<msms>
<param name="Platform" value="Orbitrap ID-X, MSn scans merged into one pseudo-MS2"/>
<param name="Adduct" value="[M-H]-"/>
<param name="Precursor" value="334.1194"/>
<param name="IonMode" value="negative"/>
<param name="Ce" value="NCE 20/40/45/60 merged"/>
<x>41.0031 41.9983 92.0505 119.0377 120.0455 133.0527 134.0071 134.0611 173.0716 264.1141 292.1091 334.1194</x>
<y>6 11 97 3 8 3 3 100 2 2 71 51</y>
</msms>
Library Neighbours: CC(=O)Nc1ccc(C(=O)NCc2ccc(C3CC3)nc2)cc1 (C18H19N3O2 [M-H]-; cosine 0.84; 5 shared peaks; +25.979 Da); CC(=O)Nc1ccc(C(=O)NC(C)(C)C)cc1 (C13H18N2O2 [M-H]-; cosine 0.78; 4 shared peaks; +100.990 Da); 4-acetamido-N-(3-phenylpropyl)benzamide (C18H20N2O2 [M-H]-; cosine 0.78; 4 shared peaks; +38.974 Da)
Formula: C19H17N3O3
Precursor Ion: C19H16N3O3-
Groups: amide, benzene ring, pyridine, furan
Smiles: CC(=O)Nc1ccc(C(=O)NCc2cncc(-c3ccco3)c2)cc1
